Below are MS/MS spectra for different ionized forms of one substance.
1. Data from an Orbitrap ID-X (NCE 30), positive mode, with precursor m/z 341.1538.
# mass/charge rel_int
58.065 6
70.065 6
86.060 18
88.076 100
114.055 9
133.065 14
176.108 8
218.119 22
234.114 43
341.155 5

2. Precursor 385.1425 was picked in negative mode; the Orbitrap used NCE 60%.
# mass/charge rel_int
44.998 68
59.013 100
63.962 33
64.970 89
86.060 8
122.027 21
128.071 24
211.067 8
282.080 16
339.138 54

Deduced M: 340.1465 from 341.1538 as [M+H]+, 340.1443 from 385.1425 as [M+HCOO]-.
formula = C16H24N2O4S
fragments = from the [M+H]+ precursor, 218.119 C13H16NO2+; 133.065 C9H9O+; 114.055 C5H8NO2+; 88.076 C4H10NO+; 86.060 C4H8NO+
smiles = C1COCCN1C(=O)CCc1ccc(S(=O)(=O)NCCC)cc1
name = 4-(3-Morpholin-4-yl-3-oxo-propyl)-N-propyl-benzenesulfonamide
